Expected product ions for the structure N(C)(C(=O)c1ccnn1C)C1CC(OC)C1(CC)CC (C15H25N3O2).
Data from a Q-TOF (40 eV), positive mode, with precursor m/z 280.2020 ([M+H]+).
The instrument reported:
67.055 | 9.6; 83.061 | 25.9; 97.076 | 22.2; 109.040 | 100.0; 125.071 | 15.8; 138.103 | 86.0; 140.082 | 13.7; 166.098 | 23.4.
CCS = 170.8
